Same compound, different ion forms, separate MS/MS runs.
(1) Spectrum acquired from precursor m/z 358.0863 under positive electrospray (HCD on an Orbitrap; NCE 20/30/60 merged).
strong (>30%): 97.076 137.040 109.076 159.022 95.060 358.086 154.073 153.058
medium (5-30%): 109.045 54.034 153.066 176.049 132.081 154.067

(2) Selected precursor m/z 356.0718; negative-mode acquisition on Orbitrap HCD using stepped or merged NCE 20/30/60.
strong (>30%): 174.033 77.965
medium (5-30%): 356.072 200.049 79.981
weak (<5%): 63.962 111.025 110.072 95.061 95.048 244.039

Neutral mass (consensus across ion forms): 357.0790 from 358.0863 as [M+H]+; 357.0791 from 356.0718 as [M-H]-
Predicted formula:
C14H16FN3O5S
Major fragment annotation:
from the [M+H]+ precursor, 159.022 C5H7N2O2S+; 137.040 C8H6FO+; 109.045 C7H6F+; 97.076 C5H9N2+; 95.060 C5H7N2+
SMILES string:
Fc1ccc(OC(CNS(=O)(=O)c2c(C)cnn2C)C(=O)O)cc1
